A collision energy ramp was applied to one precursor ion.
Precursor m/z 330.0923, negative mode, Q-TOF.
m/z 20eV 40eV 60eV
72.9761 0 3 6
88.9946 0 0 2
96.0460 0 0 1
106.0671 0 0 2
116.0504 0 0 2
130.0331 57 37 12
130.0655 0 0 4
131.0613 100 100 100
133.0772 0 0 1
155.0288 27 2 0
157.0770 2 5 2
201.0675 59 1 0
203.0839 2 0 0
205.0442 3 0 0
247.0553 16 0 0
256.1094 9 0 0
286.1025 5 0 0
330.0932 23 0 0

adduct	[M-H]-
fragments	247.0553 C12H11N2O2S-; 201.0675 C11H9N2O2-; 130.0331 C5H8NOS-
formula	C16H17N3O3S
smiles	C=CCNC(=O)CSc1nc(O)cc(=O)n1-c1ccccc1C
